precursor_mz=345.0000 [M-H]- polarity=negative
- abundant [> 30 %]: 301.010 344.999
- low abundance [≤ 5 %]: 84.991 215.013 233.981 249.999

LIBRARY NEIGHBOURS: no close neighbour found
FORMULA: C12H6ClF3N4O3
FRAGMENTS: 301.010 C11H5ClF3N4O-
NEUTRAL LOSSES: CO2 (carbon dioxide) to 301.010
SMILES: c1(Cl)cc2[nH]c(-n3cc(C(=O)O)cn3)nc2cc1OC(F)(F)F
INSTRUMENT: Orbitrap ID-X
COLLISION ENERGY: 20% (normalized)
